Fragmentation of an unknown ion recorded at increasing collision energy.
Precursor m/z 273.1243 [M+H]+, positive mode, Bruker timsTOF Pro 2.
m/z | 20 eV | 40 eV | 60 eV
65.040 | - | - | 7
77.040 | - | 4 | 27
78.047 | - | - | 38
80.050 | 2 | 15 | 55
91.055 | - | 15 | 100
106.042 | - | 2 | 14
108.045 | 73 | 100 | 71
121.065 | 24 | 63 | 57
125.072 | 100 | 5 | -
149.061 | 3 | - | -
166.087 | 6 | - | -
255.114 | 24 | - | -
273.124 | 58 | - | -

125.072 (C6H9N2O+) rules the low-energy spectrum, and 91.055 (C7H7+) rules the high-energy one.
1. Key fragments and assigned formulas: 255.114 C15H15N2O2+; 125.072 C6H9N2O+; 121.065 C8H9O+; 108.045 C6H6NO+; 106.042 C7H6O+; 91.055 C7H7+; 80.050 C5H6N+; 78.047 C6H6+
2. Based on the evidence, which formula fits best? C15H16N2O3
3. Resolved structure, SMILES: COc1cccc(CC(=O)NCc2ncccc2O)c1
